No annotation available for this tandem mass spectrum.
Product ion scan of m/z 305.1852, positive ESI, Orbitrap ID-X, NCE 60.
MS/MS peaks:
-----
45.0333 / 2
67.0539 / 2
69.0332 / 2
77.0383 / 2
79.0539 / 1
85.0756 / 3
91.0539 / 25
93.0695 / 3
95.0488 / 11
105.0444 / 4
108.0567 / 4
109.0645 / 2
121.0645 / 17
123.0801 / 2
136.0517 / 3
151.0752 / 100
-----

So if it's [M+H]+, the molecule itself is 305.1852 - 1.0073 = 304.1779 Da.
5 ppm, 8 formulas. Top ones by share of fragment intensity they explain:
C12H25ClN6O +0.3 ppm, 74%
C11H25N6O2P +0.9 ppm, 98%
C17H24N2O3 -2.5 ppm, 100%
C10H21FN8O2 +2.5 ppm, 98%
C10H24N8OS -4.8 ppm, 96%
C17H24N2O3 (-2.5 ppm, RDBE 7) gives the best fit to the product ions.
My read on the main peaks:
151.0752 C9H11O2+, loss of C8H14N2O
121.0645 C8H9O+, loss of C9H16N2O2
108.0567 C7H8O+, loss of C10H17N2O2
105.0444 C6H5N2+, loss of C11H20O3
95.0488 C6H7O+, loss of C11H18N2O2
91.0539 C7H7+, loss of C10H18N2O3; benzyl/tropylium
So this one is 1-cyclopropanecarbonyl-4-[(3,5-dimethoxyphenyl)methyl]piperazine, C17H24N2O3, with SMILES COc1cc(CN2CCN(C(=O)C3CC3)CC2)cc(OC)c1.
Isomers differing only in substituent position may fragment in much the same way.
